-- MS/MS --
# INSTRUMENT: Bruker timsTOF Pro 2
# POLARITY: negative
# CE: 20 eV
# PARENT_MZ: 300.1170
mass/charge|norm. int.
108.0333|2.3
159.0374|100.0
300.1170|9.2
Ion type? [M-H]-
If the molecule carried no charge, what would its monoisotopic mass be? 301.1238
Give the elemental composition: C13H17F2N3O3
What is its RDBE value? 6
Best-matching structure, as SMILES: CCC1OCCC1NC(=O)Nc1ccc(OC(F)F)nc1
